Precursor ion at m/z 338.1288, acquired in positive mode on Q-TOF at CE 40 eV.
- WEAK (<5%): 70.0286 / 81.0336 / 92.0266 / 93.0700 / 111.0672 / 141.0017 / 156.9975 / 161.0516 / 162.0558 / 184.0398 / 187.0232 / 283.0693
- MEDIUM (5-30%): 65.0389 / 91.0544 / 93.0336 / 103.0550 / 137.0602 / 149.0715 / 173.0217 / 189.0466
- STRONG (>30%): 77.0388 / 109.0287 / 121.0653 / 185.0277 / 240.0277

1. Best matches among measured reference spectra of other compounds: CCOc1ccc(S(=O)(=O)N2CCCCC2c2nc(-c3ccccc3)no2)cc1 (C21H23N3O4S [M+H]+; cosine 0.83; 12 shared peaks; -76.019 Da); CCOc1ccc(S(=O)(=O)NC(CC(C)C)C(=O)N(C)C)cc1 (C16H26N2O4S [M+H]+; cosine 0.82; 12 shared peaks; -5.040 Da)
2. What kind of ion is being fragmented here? [M+H]+
3. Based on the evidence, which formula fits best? C14H19N5O3S
4. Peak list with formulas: 185.0277 C8H9O3S+, 121.0653 C8H9O+, 77.0388 C6H5+
5. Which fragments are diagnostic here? 77.0388 = phenyl
6. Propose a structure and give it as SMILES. CCOc1ccc(S(=O)(=O)NC(C)c2nnnn2C2CC2)cc1
